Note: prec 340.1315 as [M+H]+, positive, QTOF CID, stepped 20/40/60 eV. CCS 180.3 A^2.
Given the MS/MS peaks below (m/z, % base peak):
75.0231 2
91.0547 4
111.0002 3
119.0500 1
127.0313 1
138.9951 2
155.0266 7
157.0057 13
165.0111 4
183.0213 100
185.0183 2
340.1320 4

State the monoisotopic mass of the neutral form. 339.1237. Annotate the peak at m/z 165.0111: C9H6ClO+. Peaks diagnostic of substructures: 91.0547 = benzyl/tropylium. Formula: C17H22ClNO4. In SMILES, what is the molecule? CC1CC(C(=O)O)CC(C)N1Cc1cc(Cl)c2c(c1)OCCO2.
